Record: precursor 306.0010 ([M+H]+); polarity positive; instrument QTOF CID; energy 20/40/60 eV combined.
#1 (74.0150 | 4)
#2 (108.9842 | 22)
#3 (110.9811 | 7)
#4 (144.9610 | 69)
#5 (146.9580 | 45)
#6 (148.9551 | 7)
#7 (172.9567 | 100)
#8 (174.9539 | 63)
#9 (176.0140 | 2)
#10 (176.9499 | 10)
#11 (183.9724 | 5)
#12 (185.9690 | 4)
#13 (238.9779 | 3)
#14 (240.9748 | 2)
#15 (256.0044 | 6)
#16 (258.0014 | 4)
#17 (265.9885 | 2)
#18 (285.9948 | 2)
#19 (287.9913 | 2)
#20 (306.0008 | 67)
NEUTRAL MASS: 304.9934
FORMULA: C11H7Cl2F2N3O
FRAGMENTS: 172.9567 C7H3Cl2O+, 144.9610 C6H3Cl2+, 108.9842 C6H2Cl+
SMILES: O=C(Nc1cnn(C(F)F)c1)c1cc(Cl)cc(Cl)c1
NAME: 3,5-dichloro-N-[1-(difluoromethyl)-1H-pyrazol-4-yl]benzamide
